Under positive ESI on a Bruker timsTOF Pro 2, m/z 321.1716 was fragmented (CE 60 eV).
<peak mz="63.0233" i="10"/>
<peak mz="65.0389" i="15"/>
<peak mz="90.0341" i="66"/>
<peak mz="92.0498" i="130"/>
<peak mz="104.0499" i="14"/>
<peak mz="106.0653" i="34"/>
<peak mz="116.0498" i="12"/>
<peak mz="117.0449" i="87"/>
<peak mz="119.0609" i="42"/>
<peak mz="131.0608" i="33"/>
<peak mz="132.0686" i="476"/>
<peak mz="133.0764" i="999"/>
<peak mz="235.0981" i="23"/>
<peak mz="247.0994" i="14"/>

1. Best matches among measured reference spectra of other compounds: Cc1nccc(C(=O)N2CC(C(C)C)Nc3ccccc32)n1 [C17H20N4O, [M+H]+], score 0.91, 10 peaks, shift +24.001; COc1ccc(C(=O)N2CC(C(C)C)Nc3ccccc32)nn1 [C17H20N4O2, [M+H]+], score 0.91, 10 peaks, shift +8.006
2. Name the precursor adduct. [M+H]+
3. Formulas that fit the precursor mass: C19H20N4O (+1.9 ppm), C8H22F2N6O5 (+7.3 ppm), C10H23F3N4O4 (-8.8 ppm), C17H30Cl2O (-9.5 ppm); 30 CHNOPSFCl formulas within 10 ppm
4. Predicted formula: C19H20N4O
5. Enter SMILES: Cc1nc(C(=O)N2CC(C(C)C)Nc3ccccc32)ccc1C#N
